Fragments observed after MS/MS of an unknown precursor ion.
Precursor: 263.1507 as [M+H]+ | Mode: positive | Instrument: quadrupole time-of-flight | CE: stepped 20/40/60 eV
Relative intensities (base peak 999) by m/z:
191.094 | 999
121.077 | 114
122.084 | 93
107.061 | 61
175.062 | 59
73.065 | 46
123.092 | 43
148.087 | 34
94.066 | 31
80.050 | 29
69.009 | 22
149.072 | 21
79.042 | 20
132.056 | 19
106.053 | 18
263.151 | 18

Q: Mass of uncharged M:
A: 262.1430
Q: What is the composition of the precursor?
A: C13H19N4O2+
Q: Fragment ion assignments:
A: 191.094 C9H11N4O+, 175.062 C8H7N4O+, 122.084 C7H10N2+, 121.077 C7H9N2+, 107.061 C6H7N2+
Q: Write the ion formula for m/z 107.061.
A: C6H7N2+
Q: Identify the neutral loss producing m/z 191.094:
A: C4H8O
Q: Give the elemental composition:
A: C13H18N4O2
Q: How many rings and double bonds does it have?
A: 7
Q: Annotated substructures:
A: methoxy; aniline nitrogen; pyridine
Q: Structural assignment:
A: COC(C)(C)c1noc(-c2cncc(N(C)C)c2)n1
